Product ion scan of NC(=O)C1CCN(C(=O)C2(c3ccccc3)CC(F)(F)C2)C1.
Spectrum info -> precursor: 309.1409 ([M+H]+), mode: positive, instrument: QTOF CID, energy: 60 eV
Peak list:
+++ (over 30%)	103.054 [C8H7+]	147.061 [C10H8F+]	146.053 [C10H7F+]	127.055 [C10H7+]
++ (5 to 30%)	77.039 [C6H5+]	145.045 [C7H7F2O+]	116.062 [C9H8+]
+ (up to 5%)	167.067 [C10H9F2+]	115.055	98.061 [C5H8NO+]
